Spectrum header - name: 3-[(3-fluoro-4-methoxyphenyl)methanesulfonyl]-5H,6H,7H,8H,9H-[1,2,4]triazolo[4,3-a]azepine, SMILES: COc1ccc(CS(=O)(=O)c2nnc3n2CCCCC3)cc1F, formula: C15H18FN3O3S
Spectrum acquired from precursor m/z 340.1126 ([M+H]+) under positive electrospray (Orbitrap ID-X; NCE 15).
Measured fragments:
STRONG (above 30% of base peak) | 139.055 [C8H8FO+], 276.150
MEDIUM (5-30%) | 244.124, 245.132, 340.112 [C15H19FN3O3S+]
